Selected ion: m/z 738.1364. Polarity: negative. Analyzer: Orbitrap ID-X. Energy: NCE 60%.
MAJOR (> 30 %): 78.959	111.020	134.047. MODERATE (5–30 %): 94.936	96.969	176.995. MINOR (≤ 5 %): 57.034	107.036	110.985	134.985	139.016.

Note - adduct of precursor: [M+Cl]-. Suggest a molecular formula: C25H34N7O13PS. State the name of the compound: Inarigivir soproxil. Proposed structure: COC1C(OP(=O)(OCC2OC(n3cnc4c(N)ncnc43)CC2O)SCOC(=O)OC(C)C)C(CO)OC1n1ccc(=O)[nH]c1=O.
